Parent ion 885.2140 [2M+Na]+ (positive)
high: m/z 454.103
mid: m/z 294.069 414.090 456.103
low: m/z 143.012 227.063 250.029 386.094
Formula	C21H19F2N3O3S
Precursor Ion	C42H38F4N6NaO6S2+
Smiles	C(F)(F)Oc1ccccc1C(=O)NCC(=O)N1CCCC1c1nc2ccccc2s1
Instrument	Bruker timsTOF Pro 2
Collision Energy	60 eV
Ccs	270.3
